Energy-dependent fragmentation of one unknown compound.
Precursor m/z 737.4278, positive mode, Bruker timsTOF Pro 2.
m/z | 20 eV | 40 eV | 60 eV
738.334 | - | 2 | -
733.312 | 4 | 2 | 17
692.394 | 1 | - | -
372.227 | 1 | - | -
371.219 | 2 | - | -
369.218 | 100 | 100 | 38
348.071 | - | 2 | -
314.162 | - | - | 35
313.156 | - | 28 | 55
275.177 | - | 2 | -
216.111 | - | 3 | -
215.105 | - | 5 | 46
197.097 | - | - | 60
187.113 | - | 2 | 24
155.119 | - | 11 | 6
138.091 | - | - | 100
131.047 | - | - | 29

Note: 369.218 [C22H29N2O3+] is the top peak at low CE, replaced by 138.091 [C8H12NO+] once the energy is high.
- PRECURSOR_TYPE: [2M+H]+
- What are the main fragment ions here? 369.218 C22H29N2O3+; 313.156 C18H21N2O3+; 215.105 C14H15O2+; 197.097 C14H13O+; 187.113 C13H15O+; 155.119 C8H15N2O+; 138.091 C8H12NO+; 131.047 C9H7O+
- Anyone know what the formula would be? C22H28N2O3
- Please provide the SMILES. Cc1noc(C)c1C(C)CNC(=O)C1CC12CC(C)(C)Oc1ccccc12
